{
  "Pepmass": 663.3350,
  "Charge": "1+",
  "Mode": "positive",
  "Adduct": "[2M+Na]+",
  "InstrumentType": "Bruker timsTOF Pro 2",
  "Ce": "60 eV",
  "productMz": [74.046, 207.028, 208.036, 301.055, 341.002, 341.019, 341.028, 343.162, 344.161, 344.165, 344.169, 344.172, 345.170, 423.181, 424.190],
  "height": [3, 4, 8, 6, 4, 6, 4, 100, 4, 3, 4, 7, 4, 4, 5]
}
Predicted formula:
C17H24N2O4
Which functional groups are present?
amide, piperidine, furan
Structure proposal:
CCc1ccoc1C(=O)N1CCC(C2CCC(C(N)=O)O2)CC1
